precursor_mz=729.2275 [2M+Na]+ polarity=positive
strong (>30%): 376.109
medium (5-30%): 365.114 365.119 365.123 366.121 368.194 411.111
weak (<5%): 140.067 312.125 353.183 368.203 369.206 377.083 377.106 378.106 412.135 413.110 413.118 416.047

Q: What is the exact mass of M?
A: 353.1198
Q: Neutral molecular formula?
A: C19H19N3O2S
Q: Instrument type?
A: Bruker timsTOF Pro 2
Q: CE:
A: stepped 20/40/60 eV
Q: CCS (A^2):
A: 258.5
